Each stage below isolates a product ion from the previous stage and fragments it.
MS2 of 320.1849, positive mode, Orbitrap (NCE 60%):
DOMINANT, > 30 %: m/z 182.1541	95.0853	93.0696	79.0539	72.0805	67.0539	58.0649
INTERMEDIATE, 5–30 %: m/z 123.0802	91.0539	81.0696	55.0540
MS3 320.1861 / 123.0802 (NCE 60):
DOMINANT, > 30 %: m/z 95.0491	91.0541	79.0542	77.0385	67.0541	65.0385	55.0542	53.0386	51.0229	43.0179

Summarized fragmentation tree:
C18H26NO4+, minus C10H15NO3 gives C8H11O+
{"adduct": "[M+H]+", "formula": "C18H25NO4", "smiles": "c1(C(=O)O)ccccc1OCCN1CCCC2(CCOCC2)C1"}
